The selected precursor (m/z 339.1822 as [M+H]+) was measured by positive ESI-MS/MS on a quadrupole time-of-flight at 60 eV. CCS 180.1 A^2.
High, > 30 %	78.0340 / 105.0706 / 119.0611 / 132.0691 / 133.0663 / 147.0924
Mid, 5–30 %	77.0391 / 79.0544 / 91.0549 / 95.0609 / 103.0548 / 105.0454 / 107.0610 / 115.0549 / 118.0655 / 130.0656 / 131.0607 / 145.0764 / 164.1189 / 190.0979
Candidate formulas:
C11H24ClFN8O (+1.1 ppm), C19H22N4O2 (+1.9 ppm), C16H26N4O2S (-8.1 ppm), C16H32ClO3P (-8.4 ppm); 39 CHNOPSFCl formulas within 10 ppm
From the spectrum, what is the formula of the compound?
C19H22N4O2
Can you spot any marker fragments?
77.0391 = phenyl
Proposed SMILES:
O=C(NC1CCN(c2ccccn2)C1)NC1c2ccccc2CC1O
